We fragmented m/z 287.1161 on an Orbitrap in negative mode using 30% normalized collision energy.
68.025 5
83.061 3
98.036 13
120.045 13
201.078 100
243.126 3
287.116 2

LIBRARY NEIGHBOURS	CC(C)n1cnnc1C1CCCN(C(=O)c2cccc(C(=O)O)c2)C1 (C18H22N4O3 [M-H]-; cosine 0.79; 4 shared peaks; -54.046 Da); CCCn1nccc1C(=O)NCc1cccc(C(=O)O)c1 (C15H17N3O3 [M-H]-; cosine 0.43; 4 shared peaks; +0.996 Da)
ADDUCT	[M-H]-
FORMULA	C14H16N4O3
SMILES	CC(C)n1ncnc1CNC(=O)c1cccc(C(=O)O)c1
